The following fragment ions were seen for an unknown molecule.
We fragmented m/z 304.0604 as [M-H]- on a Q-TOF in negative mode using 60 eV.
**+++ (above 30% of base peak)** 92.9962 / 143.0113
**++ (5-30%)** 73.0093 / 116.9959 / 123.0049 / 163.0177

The [M-H]- assignment implies a neutral mass of 304.0604 + 1.0073 = 305.0677 Da.
The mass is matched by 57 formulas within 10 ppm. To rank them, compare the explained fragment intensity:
C13H11F4NO3 +0.6 ppm, 100%
C10H15N3O6S -1.6 ppm, 100%
C9H10F3N7S +2.1 ppm, 100%
C8H9F2N7O4 -2.4 ppm, 100%
Explained-intensity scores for C13H11F4NO3 and C10H15N3O6S are indistinguishable; the molecular formula is C13H11F4NO3 (+0.6 ppm, RDBE 7).
Annotated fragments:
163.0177 C7H3F4-, loss of C6H7NO3
143.0113 C7H2F3-, loss of C6H8FNO3
123.0049 C7HF2-, loss of C6H9F2NO3
Possible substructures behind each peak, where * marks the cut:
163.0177 *c1cc(F)cc(C(F)(F)F)c1
In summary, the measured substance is O=C(O)C1CCN(C(=O)c2cc(F)cc(C(F)(F)F)c2)C1, of composition C13H11F4NO3.
Stereo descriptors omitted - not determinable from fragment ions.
